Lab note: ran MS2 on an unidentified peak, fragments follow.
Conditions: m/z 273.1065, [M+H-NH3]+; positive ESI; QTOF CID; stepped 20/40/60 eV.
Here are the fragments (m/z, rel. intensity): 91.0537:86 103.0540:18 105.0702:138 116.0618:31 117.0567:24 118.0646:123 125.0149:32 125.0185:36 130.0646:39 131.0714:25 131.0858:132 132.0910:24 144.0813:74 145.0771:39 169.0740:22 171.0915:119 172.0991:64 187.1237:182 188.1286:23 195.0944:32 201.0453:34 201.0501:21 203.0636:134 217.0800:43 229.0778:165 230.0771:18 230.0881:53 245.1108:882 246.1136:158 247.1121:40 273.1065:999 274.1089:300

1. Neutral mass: 289.1249
2. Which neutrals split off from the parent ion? CO (carbon monoxide) to 245.1108
3. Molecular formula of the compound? C15H19N3OS
4. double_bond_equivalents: 8
5. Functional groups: amide, thioether, benzene ring, imidazole
6. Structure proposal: CC(Sc1nccn1-c1ccc(C(C)C)cc1)C(N)=O
7. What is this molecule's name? 2-({1-[4-(propan-2-yl)phenyl]-1H-imidazol-2-yl}sulfanyl)propanamide
